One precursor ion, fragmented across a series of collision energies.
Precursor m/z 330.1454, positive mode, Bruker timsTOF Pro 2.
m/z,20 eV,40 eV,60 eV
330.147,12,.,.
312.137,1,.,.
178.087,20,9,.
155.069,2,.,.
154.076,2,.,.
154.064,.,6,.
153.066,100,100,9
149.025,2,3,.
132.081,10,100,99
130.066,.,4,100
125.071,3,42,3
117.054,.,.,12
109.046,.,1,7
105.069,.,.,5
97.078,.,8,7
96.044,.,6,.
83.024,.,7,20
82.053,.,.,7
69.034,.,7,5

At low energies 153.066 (C7H9N2O2+) dominates the spectrum; 130.066 (C9H8N+) does so at high energies.
{"adduct": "[M+H]+", "fragments": "178.087 C10H12NO2+, 153.066 C7H9N2O2+, 132.081 C9H10N+, 130.066 C9H8N+, 125.071 C6H9N2O+, 83.024 C3H3N2O+", "formula": "C17H19N3O4", "smiles": "Cc1noc(CCCC(=O)N2Cc3ccccc3CC2C(=O)O)n1"}
